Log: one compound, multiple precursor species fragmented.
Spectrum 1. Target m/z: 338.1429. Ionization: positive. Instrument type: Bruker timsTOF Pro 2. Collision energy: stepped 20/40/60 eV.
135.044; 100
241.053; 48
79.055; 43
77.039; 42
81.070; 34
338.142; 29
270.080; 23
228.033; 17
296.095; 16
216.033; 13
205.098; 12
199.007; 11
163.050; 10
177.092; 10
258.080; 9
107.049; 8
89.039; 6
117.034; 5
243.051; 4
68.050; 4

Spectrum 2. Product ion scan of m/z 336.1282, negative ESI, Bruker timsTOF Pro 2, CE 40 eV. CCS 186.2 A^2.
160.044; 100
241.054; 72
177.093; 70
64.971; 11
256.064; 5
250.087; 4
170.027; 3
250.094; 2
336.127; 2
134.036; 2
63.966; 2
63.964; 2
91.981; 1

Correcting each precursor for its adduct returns 337.1356 from 338.1429 as [M+H]+, 337.1355 from 336.1282 as [M-H]-.
Q: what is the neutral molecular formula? C17H23NO4S
Product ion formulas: from the [M-H]- precursor, 256.064 C11H14NO4S-, 241.054 C11H13O4S-, 177.093 C11H13O2-, 160.044 C6H10NO2S-, 64.971 HO2S-
Give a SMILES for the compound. Cc1ccc(S(=O)(=O)NCC2CC=CC2)cc1C(=O)OC(C)C
